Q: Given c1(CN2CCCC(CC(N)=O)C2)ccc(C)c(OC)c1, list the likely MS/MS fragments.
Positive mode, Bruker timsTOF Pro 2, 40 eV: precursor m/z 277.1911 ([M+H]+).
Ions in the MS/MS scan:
mz 77.039, height 55; mz 79.055, height 57; mz 91.055, height 57; mz 103.055, height 82; mz 105.070, height 148; mz 120.057, height 123; mz 135.081, height 1000.
Ion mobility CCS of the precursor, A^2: 170.8
